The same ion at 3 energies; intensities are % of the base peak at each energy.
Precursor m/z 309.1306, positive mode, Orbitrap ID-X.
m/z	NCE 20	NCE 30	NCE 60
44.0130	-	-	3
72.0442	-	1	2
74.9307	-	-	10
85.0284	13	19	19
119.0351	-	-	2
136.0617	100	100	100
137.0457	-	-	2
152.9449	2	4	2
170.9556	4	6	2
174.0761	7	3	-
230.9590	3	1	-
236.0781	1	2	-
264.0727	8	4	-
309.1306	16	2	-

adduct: [M+H]+
formula: C12H16N6O4
smiles: CCNC(=O)C1OC(n2cnc3c(N)ncnc32)C(O)C1O
name: N-ETHYL-5'-CARBOXAMIDO ADENOSINE
